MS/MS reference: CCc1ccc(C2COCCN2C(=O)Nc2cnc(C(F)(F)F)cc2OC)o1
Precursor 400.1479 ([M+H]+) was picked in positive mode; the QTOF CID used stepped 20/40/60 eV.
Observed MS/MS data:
Major, > 30 % at m/z 199.0320; 219.0383 [C8H6F3N2O2+]; 400.1481 [C18H21F3N3O4+].
Moderate, 5–30 % at m/z 86.0600 [C4H8NO+]; 182.1180 [C10H16NO2+].
Minor, ≤ 5 % at m/z 109.0651 [C7H9O+]; 149.0351 [C7H5N2O2+]; 262.0806 [C10H11F3N3O2+].
